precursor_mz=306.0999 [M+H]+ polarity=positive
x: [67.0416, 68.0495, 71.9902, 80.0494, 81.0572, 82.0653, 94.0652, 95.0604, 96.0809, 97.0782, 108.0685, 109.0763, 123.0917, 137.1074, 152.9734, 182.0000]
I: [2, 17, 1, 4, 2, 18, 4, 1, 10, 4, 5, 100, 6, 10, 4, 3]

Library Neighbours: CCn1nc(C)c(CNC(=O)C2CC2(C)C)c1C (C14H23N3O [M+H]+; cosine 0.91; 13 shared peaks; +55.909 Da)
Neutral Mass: 305.0922
Formula: C11H14F3N5S
Fragments: 137.1074 C8H13N2+, 123.0917 C7H11N2+, 109.0763 C6H9N2+, 94.0652 C6H8N+, 80.0494 C5H6N+
Smiles: CCn1nc(C)c(CNc2nnc(C(F)(F)F)s2)c1C
Instrument: Bruker timsTOF Pro 2
Collision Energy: 60 eV
Ccs: 166.1
